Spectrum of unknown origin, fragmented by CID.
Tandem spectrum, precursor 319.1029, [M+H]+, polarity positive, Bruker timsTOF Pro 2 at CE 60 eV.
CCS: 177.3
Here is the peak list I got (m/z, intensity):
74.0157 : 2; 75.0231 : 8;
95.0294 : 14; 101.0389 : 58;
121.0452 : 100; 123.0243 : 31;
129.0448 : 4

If [M+H]+ is correct, the neutral compound is 319.1029 - 1.0073 = 318.0956 Da.
Elemental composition C15H15FN4OS (+1.8 ppm, RDBE 10), picked from 66 formulas within 10 ppm.
Proposed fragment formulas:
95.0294 C6H4F+, loss of C9H12N4OS
75.0231 C6H3+, loss of C9H13FN4OS
Fragments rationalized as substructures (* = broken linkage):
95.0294 *c1ccc(F)cc1
75.0231 *c1ccc(*)cc1
The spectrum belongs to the C15H15FN4OS compound C(Sc1nnc(CCC)[nH]1)c1ncc(-c2ccc(F)cc2)o1.
